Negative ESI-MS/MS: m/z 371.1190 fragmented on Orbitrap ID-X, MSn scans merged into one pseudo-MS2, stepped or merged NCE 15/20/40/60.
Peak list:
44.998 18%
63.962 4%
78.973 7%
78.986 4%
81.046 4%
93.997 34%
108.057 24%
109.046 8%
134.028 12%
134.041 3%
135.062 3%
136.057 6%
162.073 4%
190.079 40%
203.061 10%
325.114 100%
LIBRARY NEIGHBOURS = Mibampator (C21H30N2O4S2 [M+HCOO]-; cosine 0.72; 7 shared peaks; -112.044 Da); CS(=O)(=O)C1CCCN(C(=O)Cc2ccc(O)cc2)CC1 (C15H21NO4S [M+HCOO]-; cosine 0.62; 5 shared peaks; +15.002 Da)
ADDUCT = [M+HCOO]-
CANDIDATE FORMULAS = C13H21ClF2N2O3 (-0.2 ppm), C18H24Cl2O (+1.2 ppm), C14H19FN4O2S (-1.5 ppm), C14H16F6N2 (-3.0 ppm), C9H22N6O3S2 (+4.0 ppm); 24 CHNOPSFCl formulas within 5 ppm
FORMULA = C14H19FN4O2S
FRAGMENTS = 325.114 C14H18FN4O2S-; 190.079 C10H9FN3-; 134.028 C4H8NO2S-; 108.057 C5H6N3-; 93.997 CH4NO2S-
NEUTRAL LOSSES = CH2O2 (formic acid from the adduct) to 325.114
SMILES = Cc1cc(F)ccc1Cn1cc(C(C)(C)NS(C)(=O)=O)nn1
